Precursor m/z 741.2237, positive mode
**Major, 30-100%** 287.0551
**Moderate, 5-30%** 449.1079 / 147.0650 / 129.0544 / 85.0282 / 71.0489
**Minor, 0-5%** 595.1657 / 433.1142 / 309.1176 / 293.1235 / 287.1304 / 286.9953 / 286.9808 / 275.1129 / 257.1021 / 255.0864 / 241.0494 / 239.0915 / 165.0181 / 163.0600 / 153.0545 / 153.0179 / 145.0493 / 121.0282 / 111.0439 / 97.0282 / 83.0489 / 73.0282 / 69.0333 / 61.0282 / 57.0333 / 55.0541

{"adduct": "[M+H]+", "formula": "C33H40O19", "precursor_ion": "C33H41O19+", "class": "Flavonoids / Flavonoid glycosides", "np_class": "Shikimates and Phenylpropanoids / Flavonoids", "smiles": "C1(O)C(C)OC(OCC2OC(Oc3c(-c4ccc(O)cc4)oc4cc(O)cc(O)c4c3=O)C(OC3OC(C)C(O)C(O)C3O)C(O)C2O)C(O)C1O", "name": "Clitorin", "reported_from": "Lysimachia nummularia, Lysimachia fortunei and others", "instrument": "Orbitrap ID-X", "collision_energy": "merged NCE 15/20/60"}
